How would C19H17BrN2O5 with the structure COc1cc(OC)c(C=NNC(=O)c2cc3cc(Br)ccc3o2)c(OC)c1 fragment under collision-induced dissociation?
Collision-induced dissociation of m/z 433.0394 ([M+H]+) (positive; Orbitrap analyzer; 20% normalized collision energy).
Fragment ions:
DOMINANT (> 30 %): 433.0381 [C19H18BrN2O5+]
INTERMEDIATE (5–30 %): 194.0809 [C10H12NO3+]
MINOR (≤ 5 %): 264.9605 [C10H6BrN2O2+]	239.9651 [C9H7BrNO2+]	222.9390 [C9H4BrO2+]	179.0573 [C9H9NO3+]	169.0855 [C9H13O3+]
